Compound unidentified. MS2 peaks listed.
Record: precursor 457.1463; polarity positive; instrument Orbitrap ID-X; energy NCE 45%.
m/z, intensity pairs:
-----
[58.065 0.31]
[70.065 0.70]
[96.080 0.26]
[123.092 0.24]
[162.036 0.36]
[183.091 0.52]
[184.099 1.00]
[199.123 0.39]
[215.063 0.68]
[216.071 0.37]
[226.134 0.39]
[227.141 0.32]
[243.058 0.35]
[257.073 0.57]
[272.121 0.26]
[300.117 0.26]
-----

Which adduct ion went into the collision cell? [M+H]+
Formula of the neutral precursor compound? C23H25ClN4O2S
Candidate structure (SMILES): COc1ccc(NC(=O)CSC2=NC3(CCN(C)CC3)N=C2c2ccccc2)cc1Cl
